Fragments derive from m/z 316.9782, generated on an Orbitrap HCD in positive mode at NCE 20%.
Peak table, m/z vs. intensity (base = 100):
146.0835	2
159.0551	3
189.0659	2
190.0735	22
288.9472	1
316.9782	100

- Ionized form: [M+H]+
- What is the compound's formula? C10H9IN2O2
- Structure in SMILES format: COC(=O)c1ccc2c(I)n(C)nc2c1
- Name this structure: Methyl 3-iodo-2-methyl-2H-indazole-6-carboxylate
